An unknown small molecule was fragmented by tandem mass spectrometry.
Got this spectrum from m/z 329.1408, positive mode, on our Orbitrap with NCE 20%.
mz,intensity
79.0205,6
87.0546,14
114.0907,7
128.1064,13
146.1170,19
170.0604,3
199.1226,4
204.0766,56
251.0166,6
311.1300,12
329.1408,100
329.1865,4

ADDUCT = [M+H]+
FORMULA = C20H16N4O
GROUPS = amide; benzene ring
SMILES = Cc1ccc(-n2cnc(C(=O)Nc3ccc4ccccc4c3)n2)cc1
NAME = 1-(4-methylphenyl)-N-(2-naphthyl)-1H-1,2,4-triazole-3-carboxamide
